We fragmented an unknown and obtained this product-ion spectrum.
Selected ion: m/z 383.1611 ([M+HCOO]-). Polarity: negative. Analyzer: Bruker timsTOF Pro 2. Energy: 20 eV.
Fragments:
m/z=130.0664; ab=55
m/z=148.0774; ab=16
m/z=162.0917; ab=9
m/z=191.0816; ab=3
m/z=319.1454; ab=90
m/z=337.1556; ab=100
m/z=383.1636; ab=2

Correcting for [M+HCOO]-, the parent compound comes out at 383.1611 - 44.9982 = 338.1629 Da.
Elemental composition C20H22N2O3 (-0.4 ppm, RDBE 11), picked from 44 formulas within 10 ppm.
Top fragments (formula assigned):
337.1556 C20H21N2O3-, loss of formic acid from the adduct (CH2O2)
319.1454 C20H19N2O2-, loss of CH4O3
162.0917 C10H12NO-, loss of C11H11NO4
148.0774 C9H10NO-, loss of C12H13NO4
130.0664 C9H8N-, loss of C12H15NO5
Compound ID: 1-[1-(2,3-dihydro-1-benzofuran-3-yl)ethyl]-3-[(1R,2S)-2-hydroxy-2,3-dihydro-1H-inden-1-yl]urea; molecular formula C20H22N2O3; SMILES CC(NC(=O)NC1c2ccccc2CC1O)C1COc2ccccc21
